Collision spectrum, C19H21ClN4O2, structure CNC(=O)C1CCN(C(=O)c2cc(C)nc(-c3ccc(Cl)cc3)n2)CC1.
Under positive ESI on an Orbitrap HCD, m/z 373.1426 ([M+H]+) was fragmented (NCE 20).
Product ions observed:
| m/z | rel. int. | ion |
|---|---|---|
| 373.142 | 100 | C19H22ClN4O2+ |
| 342.100 | 11 | C18H17ClN3O2+ |
| 314.106 | 12 | C17H17ClN3O+ |
| 125.107 | 30 | C7H13N2+ |
| 82.065 | 28 | C5H8N+ |
